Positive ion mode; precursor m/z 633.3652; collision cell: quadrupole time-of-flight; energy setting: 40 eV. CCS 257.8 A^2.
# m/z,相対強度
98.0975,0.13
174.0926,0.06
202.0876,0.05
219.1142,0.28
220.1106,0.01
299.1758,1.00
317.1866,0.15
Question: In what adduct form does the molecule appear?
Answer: [2M+H]+
Question: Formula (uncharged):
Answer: C18H24N2O3
Question: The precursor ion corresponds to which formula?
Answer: C36H49N4O6+
Question: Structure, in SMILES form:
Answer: O=C(Cc1ccc(N2CCCC2=O)cc1)NC1CCC(O)CC1
